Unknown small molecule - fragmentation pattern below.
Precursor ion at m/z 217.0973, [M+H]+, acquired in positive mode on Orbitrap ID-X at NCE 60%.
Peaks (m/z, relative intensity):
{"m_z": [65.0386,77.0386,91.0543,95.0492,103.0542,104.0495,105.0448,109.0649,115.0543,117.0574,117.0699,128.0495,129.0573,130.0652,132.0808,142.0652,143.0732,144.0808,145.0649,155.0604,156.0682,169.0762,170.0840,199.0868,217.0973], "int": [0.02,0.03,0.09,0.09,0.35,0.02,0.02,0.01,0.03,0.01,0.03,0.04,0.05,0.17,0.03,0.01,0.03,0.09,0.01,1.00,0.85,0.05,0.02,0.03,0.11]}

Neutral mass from [M+H]+: 217.0973 - 1.0073 = 216.0900 Da.
5 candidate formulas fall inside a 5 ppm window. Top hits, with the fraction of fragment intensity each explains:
C12H12N2O2 +0.7 ppm, 100%
C9H16ClF3 +3.5 ppm, 0%
C9H13FN2O3 -4.6 ppm, 8%
C7H13ClN6 +4.6 ppm, 4%
In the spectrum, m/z 155.0604 is attributed to C10H7N2+ from C12H12N2O2, which C9H13FN2O3 cannot reproduce.
Of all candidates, C12H12N2O2 explains the product ions best (+0.7 ppm, RDBE 8).
Product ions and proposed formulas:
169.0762 C11H9N2+, loss of CH4O2
156.0682 C10H8N2+, loss of C2H5O2
155.0604 C10H7N2+, loss of C2H6O2
91.0543 C7H7+, loss of C5H6N2O2
Portions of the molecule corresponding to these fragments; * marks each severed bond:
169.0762 *c1cc(C)n(-c2ccc(C)cc2)n1
91.0543 *c1ccc(C)cc1
Record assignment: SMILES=Cc1ccc(-n2nc(C(=O)O)cc2C)cc1; formula=C12H12N2O2
